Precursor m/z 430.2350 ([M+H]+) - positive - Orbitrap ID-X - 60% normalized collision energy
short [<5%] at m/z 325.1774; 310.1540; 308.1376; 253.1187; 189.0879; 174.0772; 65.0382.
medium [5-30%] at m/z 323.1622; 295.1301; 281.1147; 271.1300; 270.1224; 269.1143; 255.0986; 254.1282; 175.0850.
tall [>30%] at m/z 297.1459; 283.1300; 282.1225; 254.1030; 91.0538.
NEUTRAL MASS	429.2277
PRECURSOR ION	C24H28N7O+
FRAGMENTS	297.1459 C15H17N6O+; 283.1300 C14H15N6O+; 282.1225 C14H14N6O+; 254.1030 C13H12N5O+; 91.0538 C7H7+
DIAGNOSTIC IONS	91.0538 = benzyl/tropylium
FORMULA	C24H27N7O
RDBE	15
GROUPS	methoxy, tertiary amine, aniline nitrogen, benzene ring, piperazine, pyrazole, pyrimidine
SMILES	c1(Nc2ccc(OC)cc2)nc(N2CCN(Cc3ccccc3)CC2)nc2c1cnn2C
